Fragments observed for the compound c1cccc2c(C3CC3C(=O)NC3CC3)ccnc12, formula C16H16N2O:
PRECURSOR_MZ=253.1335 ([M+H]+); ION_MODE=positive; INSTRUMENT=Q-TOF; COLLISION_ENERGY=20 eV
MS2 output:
154.066:4 168.081:35 170.097:11 196.076:42 225.139:4 253.134:100
